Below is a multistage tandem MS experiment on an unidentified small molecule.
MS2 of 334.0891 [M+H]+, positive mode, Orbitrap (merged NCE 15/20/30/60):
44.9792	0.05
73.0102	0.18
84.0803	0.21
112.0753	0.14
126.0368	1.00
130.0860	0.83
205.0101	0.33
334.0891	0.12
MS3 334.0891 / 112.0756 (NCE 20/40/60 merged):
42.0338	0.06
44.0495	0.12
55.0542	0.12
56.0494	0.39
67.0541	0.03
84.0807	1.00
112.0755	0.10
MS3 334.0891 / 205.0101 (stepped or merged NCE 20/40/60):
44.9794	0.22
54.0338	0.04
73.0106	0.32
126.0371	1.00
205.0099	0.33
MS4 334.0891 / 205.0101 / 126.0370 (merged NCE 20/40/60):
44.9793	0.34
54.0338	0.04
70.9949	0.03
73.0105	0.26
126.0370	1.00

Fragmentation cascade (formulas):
C12H20N3O4S2+, minus C6H10N2O3S2 gives C6H10NO+
C12H20N3O4S2+, minus C6H11NO2 gives C6H9N2O2S2+, minus HNO2S gives C6H8NS+
Candidate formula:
C12H19N3O4S2
Write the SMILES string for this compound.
O=C(O)C1CCCN(S(=O)(=O)NC(C)c2nc(C)cs2)C1
